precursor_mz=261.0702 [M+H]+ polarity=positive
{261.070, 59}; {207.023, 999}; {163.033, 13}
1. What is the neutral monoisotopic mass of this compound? 260.0619
2. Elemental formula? C13H12N2O2S
3. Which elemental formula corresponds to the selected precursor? C13H13N2O2S+
4. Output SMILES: C=CC(C)OC(=O)c1cnc(-c2ccncc2)s1
5. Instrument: Bruker timsTOF Pro 2
6. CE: 20 eV
7. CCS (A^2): 165.0
